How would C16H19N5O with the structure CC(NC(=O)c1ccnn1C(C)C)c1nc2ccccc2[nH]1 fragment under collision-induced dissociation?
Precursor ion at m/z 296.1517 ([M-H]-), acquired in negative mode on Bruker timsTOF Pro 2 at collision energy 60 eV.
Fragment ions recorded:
High [over 30%]: 117.046, 143.062. Mid [5 to 30%]: 141.046. Low [up to 5%]: 67.030.
Ion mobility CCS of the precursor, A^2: 177.2
